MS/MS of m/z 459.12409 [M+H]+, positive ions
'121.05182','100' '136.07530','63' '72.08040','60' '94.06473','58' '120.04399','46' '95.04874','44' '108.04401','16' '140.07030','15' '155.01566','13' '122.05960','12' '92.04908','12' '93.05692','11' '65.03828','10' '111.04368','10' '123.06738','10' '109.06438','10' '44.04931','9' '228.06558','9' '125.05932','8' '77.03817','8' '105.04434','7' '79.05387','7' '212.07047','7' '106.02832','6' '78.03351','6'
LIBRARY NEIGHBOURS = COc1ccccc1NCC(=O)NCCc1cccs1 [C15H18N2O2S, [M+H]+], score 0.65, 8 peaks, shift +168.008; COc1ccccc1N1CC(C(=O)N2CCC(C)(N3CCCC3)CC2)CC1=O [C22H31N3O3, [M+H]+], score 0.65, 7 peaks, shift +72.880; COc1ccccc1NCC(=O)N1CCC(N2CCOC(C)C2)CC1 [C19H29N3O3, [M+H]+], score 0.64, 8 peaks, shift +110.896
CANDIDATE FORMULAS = C17H23ClF4N4O2S (+0.4 ppm), C19H27Cl2F3N2OS (-1.1 ppm), C19H26N2O7S2 (-2.9 ppm); 179 CHNOPSFCl formulas within 5 ppm
FORMULA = C19H26N2O7S2
FRAGMENTS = 121.05182 C7H7NO+, 120.04399 C7H6NO+, 95.04874 C6H7O+, 94.06473 C6H8N+, 72.08040 C4H10N+
GROUPS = methoxy, aniline nitrogen, sulfonamide, benzene ring
SMILES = CCN(CC)S(=O)(=O)c1ccc(OC)c(NS(=O)(=O)c2cc(OC)ccc2OC)c1
INSTRUMENT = Orbitrap ID-X
COLLISION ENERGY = NCE 60%
